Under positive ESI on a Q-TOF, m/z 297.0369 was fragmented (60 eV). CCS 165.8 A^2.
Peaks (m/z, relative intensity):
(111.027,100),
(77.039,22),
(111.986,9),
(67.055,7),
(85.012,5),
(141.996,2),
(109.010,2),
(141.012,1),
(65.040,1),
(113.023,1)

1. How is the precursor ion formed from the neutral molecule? [M+H]+
2. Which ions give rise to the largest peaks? 111.986 C4H2NOS+, 111.027 C6H7S+, 85.012 C4H5S+
3. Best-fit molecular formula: C12H12N2O3S2
4. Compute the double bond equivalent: 8
5. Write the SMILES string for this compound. CC(C(=O)NCc1nc(C(=O)O)cs1)c1cccs1
